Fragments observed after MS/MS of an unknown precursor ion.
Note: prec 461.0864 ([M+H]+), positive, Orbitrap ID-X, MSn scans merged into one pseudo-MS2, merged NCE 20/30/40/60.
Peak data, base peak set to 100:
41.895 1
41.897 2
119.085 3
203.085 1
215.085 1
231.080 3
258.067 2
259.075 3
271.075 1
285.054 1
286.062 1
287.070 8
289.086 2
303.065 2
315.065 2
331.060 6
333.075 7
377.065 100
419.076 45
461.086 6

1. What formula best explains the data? C25H16O9
2. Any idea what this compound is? 6-Carboxyfluorescein diacetate
3. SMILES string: c1(OC(C)=O)ccc2c(c1)Oc1cc(OC(C)=O)ccc1C21OC(=O)c2ccc(C(=O)O)cc21
